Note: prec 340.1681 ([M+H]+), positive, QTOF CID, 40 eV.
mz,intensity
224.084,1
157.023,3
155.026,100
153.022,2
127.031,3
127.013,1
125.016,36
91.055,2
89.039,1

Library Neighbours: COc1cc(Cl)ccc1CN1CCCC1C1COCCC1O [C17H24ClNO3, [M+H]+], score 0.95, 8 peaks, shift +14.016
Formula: C18H26ClNO3
Precursor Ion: C18H27ClNO3+
Fragments: 155.026 C8H8ClO+; 125.016 C7H6Cl+
Diagnostic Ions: 125.016 = chlorobenzyl
Smiles: COc1cc(Cl)ccc1CN1CCCC1C1COCCC1(C)O
